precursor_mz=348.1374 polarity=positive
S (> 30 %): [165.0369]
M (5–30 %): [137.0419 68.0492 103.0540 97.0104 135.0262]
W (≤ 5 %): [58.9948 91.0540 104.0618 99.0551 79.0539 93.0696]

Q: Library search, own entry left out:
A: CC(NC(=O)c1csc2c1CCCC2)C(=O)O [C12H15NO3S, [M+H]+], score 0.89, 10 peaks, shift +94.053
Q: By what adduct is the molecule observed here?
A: [M+H]+
Q: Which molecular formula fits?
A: C17H21N3O3S
Q: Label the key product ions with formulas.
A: 165.0369 C9H9OS+, 137.0419 C8H9S+, 135.0262 C8H7S+, 97.0104 C5H5S+, 68.0492 C4H6N+
Q: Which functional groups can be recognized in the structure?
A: amide; alcohol; pyrrolidine; thiophene
Q: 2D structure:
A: OC1CC(c2nnc(CC)o2)N(C(=O)c2csc3c2CCCC3)C1
Q: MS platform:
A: Orbitrap ID-X
Q: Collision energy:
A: NCE 60
